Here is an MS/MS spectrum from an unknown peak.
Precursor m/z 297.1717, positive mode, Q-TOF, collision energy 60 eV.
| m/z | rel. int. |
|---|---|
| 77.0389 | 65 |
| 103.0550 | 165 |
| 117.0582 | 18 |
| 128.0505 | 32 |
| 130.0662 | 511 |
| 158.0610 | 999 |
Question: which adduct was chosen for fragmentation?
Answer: [M+H]+
Question: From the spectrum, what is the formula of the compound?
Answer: C17H20N4O
Question: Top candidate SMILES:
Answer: Cc1[nH]c2ccccc2c1C(=O)NCC(C)Cn1ccnc1
